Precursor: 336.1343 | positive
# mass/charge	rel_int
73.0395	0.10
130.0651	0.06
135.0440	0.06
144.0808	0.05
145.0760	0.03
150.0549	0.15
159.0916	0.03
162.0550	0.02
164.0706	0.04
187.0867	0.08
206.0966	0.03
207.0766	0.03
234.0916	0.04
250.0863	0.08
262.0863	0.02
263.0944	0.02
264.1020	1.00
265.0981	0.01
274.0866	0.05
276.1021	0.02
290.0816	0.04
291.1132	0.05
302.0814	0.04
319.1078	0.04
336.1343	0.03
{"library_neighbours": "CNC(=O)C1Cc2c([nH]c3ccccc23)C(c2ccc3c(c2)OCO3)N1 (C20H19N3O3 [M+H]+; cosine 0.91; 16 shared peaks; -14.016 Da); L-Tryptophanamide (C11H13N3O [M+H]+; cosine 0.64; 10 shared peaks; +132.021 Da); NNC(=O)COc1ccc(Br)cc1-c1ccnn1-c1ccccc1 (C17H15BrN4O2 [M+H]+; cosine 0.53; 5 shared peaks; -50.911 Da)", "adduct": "[M+H]+", "neutral_mass": "335.1270", "formula": "C19H17N3O3", "precursor_ion": "C19H18N3O3+", "diagnostic_ions": "130.0651 = indolylmethyl (quinolinium)", "smiles": "NC(=O)C1Cc2c([nH]c3ccccc23)C(c2ccc3c(c2)OCO3)N1", "instrument": "Orbitrap ID-X", "collision_energy": "30% (normalized)"}
